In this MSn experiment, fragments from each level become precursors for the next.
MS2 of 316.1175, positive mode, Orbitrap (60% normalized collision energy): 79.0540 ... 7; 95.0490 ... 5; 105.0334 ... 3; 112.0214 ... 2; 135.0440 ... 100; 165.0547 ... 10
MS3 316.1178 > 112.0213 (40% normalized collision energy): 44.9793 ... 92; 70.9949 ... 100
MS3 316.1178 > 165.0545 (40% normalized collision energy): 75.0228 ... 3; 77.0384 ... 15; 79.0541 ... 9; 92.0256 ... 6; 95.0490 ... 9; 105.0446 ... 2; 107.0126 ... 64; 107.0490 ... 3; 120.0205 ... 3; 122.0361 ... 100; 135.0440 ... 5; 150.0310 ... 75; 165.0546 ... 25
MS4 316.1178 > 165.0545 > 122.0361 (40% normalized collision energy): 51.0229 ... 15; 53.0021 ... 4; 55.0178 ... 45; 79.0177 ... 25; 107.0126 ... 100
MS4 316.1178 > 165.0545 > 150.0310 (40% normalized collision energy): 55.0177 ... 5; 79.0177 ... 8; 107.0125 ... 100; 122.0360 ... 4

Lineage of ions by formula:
C17H18NO5+ -(C8H9NO2)-> C9H9O3+ -(C2H3O)-> C7H6O2+
C17H18NO5+ -(C8H9NO2)-> C9H9O3+ -(CH3)-> C8H6O3+
Adduct	[M+H]+
Formula	C17H17NO5
Smiles	COc1cccc(OC)c1C(=O)NCc1ccc2c(c1)OCO2
